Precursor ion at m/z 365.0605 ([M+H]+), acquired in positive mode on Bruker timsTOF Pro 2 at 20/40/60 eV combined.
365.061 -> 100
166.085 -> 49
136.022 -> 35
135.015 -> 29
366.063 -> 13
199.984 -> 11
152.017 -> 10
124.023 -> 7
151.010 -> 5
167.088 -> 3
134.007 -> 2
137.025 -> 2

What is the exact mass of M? 364.0527
Formula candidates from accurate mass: C14H15F3N2O2S2 (+1.4 ppm), C10H15F3N2O7S (-5.4 ppm), C12H23ClFO3PS2 (+9.2 ppm), C18H18Cl2N2S (-9.8 ppm), C13H14F6O3S (-9.8 ppm); 162 CHNOPSFCl formulas within 10 ppm
Determine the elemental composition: C14H15F3N2O2S2
Fragment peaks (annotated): 199.984 C7H6NO2S2+; 166.085 C7H11F3N+
SMILES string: CC1C(C(F)(F)F)CCCN1S(=O)(=O)c1cnc2ccsc2c1
